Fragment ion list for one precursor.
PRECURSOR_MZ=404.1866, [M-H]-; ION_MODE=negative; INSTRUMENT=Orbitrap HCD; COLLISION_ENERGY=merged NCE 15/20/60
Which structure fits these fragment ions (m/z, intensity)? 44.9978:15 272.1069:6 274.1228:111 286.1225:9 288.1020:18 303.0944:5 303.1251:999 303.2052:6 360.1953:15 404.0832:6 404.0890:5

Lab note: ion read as [M-H]-, so M = 404.1866 + 1.0073 = 405.1939 Da.
Mass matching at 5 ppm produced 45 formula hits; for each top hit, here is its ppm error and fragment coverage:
C25H27NO4 -0.3 ppm, 99%
C20H27F4NO3 +2.9 ppm, 99%
C18H24F5N5 -3.2 ppm, 95%
C14H30ClF2N5O4 -3.9 ppm, 97%
Parsimony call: C25H27NO4 (-0.3 ppm, RDBE 13) beats C20H27F4NO3, which covers the fragments equally but needs more heteroatom kinds.
Main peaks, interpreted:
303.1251 C20H17NO2-, loss of C5H9O2
274.1228 C19H16NO-, loss of C6H10O3
Substructure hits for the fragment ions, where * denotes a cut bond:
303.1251 *OC(*)c1c(C)nc2ccccc2c1-c1ccc2c(c1)CCCO2
274.1228 *c1c(C)nc2ccccc2c1-c1ccc2c(c1)CCCO2
Note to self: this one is Cc1nc2ccccc2c(-c2ccc3c(c2)CCCO3)c1C(OC(C)(C)C)C(=O)O, C25H27NO4.
